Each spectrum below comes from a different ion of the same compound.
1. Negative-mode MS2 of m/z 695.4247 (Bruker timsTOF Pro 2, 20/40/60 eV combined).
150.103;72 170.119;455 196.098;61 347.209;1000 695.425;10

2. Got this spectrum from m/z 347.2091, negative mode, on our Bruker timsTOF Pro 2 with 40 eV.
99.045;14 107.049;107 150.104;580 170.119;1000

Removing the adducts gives 348.2160 from 695.4247 as [2M-H]-, 348.2164 from 347.2091 as [M-H]-.
{"formula": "C18H28N4O3", "fragments": "from the [M-H]- precursor, 170.119 C9H16NO2-; 150.104 C8H12N3-; 107.049 C7H7O-", "smiles": "CC(C)Cc1ncc(NC(=O)NC(C)C2CC(C(=O)O)C2(C)C)cn1"}
